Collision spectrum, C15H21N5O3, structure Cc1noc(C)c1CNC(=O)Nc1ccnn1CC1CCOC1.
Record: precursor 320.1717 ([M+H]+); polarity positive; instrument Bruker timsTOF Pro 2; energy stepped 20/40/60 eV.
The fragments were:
68.0497   0.06 = C4H6N+
84.0557   0.05 = C3H6N3+
96.0557   0.14 = C4H6N3+
110.0351   0.06 = C4H4N3O+
110.0604   0.13 = C6H8NO+
122.0353   0.06 = C5H4N3O+
168.1138   0.31 = C8H14N3O+
194.0931   1.00 = C9H12N3O2+
211.1192   0.06 = C9H15N4O2+
223.1190   0.03 = C10H15N4O2+
320.1721   0.54 = C15H22N5O3+
